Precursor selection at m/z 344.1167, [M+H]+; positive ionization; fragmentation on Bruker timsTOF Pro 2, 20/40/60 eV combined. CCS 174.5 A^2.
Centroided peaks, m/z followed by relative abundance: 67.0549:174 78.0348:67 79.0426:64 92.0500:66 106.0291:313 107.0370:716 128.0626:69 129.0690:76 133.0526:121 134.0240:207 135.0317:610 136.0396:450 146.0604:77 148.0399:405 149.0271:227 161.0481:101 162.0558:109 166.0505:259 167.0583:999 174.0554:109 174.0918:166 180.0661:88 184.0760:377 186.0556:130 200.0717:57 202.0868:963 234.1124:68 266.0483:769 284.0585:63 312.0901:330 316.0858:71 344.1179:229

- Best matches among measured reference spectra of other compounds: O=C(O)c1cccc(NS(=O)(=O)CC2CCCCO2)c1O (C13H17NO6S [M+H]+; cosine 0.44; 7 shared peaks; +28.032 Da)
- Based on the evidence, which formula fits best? C15H21NO6S
- Fragmentation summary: 266.0483 C12H12NO4S+; 167.0583 C8H9NO3+; 136.0396 C7H6NO2+; 135.0317 C7H5NO2+; 107.0370 C6H5NO+
- What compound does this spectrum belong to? methyl 2-(2-cyclopropyl-2-ethoxyethanesulfonamido)-3-hydroxybenzoate
- Deduced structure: c1cc(O)c(NS(=O)(=O)CC(OCC)C2CC2)c(C(=O)OC)c1
